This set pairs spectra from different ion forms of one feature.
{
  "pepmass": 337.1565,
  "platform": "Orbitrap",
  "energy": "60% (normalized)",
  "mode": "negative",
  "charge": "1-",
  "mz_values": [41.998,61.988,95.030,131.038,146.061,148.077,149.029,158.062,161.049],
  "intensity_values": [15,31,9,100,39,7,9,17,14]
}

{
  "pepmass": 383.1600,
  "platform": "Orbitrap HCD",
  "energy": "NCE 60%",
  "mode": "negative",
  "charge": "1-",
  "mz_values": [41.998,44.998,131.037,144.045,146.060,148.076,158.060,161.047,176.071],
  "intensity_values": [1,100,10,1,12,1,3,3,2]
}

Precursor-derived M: 338.1638 from 337.1565 as [M-H]-, 338.1618 from 383.1600 as [M+HCOO]-.
1. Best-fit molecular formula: C20H22N2O3
2. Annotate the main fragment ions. from the [M+HCOO]- precursor, 158.060 C10H8NO-, 146.060 C9H8NO-, 131.037 C8H5NO-
3. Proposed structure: N(CCc1cccc(C(=O)NC)c1)C(=O)c1cccc2c1CCOC2
4. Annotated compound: N-{2-[3-(methylcarbamoyl)phenyl]ethyl}-3,4-dihydro-1H-2-benzopyran-5-carboxamide
